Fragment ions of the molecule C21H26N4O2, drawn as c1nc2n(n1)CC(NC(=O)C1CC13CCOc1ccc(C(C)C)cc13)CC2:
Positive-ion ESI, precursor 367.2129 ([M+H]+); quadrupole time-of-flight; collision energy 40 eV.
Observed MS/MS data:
intense, > 30 %	122.072, 187.076, 140.082
moderate, 5–30 %	159.081, 367.212, 139.098, 169.065, 325.166, 96.056, 201.128, 229.123, 131.086
Ion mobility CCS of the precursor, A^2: 202.3
